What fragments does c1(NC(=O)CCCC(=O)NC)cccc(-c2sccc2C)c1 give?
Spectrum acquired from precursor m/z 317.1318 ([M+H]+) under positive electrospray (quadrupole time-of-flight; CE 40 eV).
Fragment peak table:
(100.0759, 100)  (128.0710, 24)  (173.0425, 23)  (188.0539, 6)  (190.0693, 7)  (216.0487, 9)  (258.0960, 25)
CCS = 182.4
